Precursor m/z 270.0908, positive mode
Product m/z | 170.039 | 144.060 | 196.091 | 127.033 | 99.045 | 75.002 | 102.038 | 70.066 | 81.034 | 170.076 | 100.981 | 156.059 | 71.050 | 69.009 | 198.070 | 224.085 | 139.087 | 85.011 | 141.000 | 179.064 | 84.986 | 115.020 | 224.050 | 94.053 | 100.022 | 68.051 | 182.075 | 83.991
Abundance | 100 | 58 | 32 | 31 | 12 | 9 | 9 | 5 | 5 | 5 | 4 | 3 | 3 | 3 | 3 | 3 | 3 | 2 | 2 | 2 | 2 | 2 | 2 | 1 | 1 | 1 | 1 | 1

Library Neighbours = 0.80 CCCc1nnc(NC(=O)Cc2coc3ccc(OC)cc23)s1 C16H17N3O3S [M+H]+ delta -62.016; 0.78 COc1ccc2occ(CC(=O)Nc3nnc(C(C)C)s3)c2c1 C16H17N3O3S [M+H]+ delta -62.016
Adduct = [M+H]+
Candidate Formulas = C11H15N3O3S (+0.4 ppm), C7H14F2N5O2P (-6.7 ppm), C11H18ClF2NS (+6.9 ppm), C11H15F4NS (-9.7 ppm); 29 CHNOPSFCl formulas within 10 ppm
Formula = C11H15N3O3S
Smiles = CCCc1nnc(NC(=O)C2CCC2C(=O)O)s1
Instrument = Bruker timsTOF Pro 2
Collision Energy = 40 eV
Ccs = 160.9
